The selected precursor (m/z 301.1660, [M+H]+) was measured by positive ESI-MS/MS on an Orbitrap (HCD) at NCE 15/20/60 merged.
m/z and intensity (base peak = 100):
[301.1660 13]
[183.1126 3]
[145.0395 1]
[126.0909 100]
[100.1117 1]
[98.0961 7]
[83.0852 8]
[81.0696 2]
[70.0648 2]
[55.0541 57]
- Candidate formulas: C16H20N4O2 (+0.3 ppm), C12H25FO7 (+1.0 ppm), C9H20N10S (-2.0 ppm), C10H26Cl2N6 (-2.9 ppm); 13 CHNOPSFCl formulas within 5 ppm
- Assigned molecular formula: C16H20N4O2
- Assign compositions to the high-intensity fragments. 126.0909 C7H12NO+; 98.0961 C6H12N+; 83.0852 C6H11+; 55.0541 C4H7+
- What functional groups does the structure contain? urea; benzene ring
- What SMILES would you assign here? O=C(NCc1nc(-c2ccccc2)no1)N1CCCCCC1
